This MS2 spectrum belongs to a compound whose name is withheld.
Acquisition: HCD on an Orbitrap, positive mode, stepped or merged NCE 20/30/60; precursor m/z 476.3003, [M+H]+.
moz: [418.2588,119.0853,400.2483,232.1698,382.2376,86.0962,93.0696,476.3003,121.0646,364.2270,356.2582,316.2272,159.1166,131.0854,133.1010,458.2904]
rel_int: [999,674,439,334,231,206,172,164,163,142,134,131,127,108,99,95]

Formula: C27H41NO6
Rdbe: 8
Class: Macrolides and analogues
Smiles: CC1=CC2C=C(C)C(C)C3C(CC(C)C)NC(=O)C23OC(=O)CC2OC(C)(C)OC2C(O)CC1
